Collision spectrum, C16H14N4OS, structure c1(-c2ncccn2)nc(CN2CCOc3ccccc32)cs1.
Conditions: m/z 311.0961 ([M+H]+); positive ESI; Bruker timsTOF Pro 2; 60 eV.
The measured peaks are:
m/z 176.028 [254] 148.076 [62] 135.068 [226] 134.060 [141] 133.054 [24] 132.056 [91] 120.045 [639] 117.058 [23] 106.066 [107] 106.040 [759] 93.034 [67] 91.055 [28] 80.050 [23] 79.030 [153] 77.039 [48] 70.996 [999]
CCS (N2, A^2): 167.1
